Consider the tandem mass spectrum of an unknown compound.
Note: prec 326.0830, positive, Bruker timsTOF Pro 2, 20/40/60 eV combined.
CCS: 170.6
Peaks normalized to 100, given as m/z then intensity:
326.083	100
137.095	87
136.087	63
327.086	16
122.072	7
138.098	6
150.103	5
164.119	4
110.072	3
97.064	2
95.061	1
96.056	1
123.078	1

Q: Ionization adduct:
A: [M+H]+
Q: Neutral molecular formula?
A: C15H17Cl2N3O
Q: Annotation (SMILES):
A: Clc1ccc(OCCCc2nnc3n2CCCC3)c(Cl)c1
Q: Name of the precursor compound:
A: 3-[3-(2,4-dichlorophenoxy)propyl]-5H,6H,7H,8H-[1,2,4]triazolo[4,3-a]pyridine
